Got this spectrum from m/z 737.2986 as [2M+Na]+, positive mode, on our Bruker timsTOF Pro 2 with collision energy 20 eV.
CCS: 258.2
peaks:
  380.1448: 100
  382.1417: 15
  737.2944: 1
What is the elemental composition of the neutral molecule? C16H27N3O2S2.
